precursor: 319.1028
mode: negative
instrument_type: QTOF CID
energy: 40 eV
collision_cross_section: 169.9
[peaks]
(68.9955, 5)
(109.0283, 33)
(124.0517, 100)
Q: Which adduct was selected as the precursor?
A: [M-H]-
Q: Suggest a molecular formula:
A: C12H15F3N4O3
Q: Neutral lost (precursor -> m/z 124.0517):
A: C7H8F3NO2
Q: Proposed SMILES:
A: N1(C(=O)Nc2cc(OC)ncn2)CCC(O)(C(F)(F)F)CC1
